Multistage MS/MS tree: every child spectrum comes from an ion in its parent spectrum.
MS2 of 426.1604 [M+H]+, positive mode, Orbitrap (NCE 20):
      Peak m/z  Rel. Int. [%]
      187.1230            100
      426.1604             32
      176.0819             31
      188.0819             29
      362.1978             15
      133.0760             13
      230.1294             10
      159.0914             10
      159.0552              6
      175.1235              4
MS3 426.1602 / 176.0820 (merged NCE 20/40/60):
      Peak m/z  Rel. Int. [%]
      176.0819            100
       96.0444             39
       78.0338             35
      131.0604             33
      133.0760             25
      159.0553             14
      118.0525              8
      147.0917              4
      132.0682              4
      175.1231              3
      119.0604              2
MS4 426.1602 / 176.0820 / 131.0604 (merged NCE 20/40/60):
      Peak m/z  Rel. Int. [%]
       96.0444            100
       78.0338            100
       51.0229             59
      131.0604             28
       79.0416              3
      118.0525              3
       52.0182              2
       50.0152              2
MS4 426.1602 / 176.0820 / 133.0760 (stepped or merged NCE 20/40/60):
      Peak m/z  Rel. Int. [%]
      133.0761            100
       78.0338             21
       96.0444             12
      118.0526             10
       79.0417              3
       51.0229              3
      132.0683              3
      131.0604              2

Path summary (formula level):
C21H24N5O3S+, minus C12H14N2O2S gives C9H10N3O+, minus CH3NO gives C8H7N2+
C21H24N5O3S+, minus C12H14N2O2S gives C9H10N3O+, minus CHNO gives C8H9N2+
{"formula": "C21H23N5O3S", "smiles": "Cc1nc2ccccn2c1C(=O)N1CCC(N2c3ccccc3N(C)S2(=O)=O)CC1"}
